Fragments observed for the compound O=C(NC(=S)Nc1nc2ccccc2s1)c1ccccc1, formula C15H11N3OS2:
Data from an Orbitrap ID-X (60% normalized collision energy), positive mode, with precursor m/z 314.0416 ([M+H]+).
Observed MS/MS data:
mz;relative abundance;Ion
192.9887;100;C8H5N2S2+
167.9933;2;
165.9778;33;
135.0135;2;C7H5NS+
122.0599;3;C7H8NO+
109.0105;2;
105.0333;6;C7H5O+
79.0540;2;C6H7+
